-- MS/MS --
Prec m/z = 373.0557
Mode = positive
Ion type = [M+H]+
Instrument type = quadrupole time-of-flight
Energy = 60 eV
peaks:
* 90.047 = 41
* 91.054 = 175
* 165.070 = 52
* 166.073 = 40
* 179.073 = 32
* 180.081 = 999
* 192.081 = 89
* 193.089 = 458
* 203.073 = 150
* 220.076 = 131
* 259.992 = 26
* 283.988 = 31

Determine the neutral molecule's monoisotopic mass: 372.0473. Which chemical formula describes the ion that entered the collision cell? C18H18BrN2O2+. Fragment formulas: 193.089 C14H11N+, 180.081 C13H10N+, 91.054 C7H7+. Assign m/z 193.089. C14H11N+. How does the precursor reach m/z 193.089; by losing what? C4H7BrNO2. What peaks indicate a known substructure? 91.054 = benzyl/tropylium. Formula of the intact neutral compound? C18H17BrN2O2. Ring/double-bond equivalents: 11. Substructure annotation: amide; lactam; benzene ring; aryl bromide. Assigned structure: CCC(=O)N1CC(=O)Nc2ccc(Br)cc2C1c1ccccc1.
